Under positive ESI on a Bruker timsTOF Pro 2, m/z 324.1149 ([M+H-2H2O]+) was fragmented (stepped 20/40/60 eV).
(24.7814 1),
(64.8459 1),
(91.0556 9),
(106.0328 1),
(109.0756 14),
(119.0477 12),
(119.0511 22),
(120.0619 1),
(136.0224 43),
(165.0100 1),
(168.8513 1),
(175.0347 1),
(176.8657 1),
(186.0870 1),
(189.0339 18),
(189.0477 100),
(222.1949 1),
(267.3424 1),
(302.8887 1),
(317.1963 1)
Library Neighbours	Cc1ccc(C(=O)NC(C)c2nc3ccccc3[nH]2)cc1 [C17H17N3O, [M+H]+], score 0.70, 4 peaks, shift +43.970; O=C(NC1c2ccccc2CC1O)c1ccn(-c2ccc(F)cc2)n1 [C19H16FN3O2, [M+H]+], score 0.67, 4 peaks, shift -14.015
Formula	C18H18FN3O4
Fragments	189.0477 C10H6FN2O+, 119.0477 C8H7O+
Smiles	N1(C(=O)c2cc(-c3ccc(F)cc3)[nH]n2)CC2COCCC2(C(=O)O)C1
